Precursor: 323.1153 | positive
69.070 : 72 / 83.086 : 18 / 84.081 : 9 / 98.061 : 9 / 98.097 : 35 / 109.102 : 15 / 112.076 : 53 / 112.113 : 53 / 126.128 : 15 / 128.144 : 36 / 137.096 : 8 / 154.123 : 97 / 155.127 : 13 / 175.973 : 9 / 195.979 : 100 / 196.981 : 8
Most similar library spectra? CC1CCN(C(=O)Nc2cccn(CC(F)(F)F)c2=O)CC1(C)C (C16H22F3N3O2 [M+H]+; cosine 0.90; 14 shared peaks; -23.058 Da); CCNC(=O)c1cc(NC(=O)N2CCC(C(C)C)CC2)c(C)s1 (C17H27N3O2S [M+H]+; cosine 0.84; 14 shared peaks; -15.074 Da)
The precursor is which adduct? [M+H]+
Possible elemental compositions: C12H17F3N4OS (+1.6 ppm), C15H24Cl2O3 (-6.9 ppm), C9H21F2N2O6P (-7.8 ppm), C10H11FN10O2 (+9.2 ppm); 62 CHNOPSFCl formulas within 10 ppm
Give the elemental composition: C12H17F3N4OS
Which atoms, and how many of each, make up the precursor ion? C12H18F3N4OS+
Sum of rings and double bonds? 5
Annotated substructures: urea; piperidine; trifluoromethyl
Proposed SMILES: CC(C)C1CCN(C(=O)Nc2nnc(C(F)(F)F)s2)CC1
Name: 4-(propan-2-yl)-N-[5-(trifluoromethyl)-1,3,4-thiadiazol-2-yl]piperidine-1-carboxamide
MS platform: Bruker timsTOF Pro 2
CE: 40 eV
CCS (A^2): 173.6
